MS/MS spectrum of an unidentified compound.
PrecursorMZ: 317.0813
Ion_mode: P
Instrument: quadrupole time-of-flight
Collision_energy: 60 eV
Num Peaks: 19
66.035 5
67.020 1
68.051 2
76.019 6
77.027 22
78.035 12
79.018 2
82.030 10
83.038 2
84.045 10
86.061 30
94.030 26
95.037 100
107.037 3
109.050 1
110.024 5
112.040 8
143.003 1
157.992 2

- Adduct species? [M+H]+
- Anyone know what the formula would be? C12H16N2O6S
- What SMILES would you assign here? O(CC)c1ccc(S(=O)(=O)N2CCOC(C(=O)O)C2)cn1
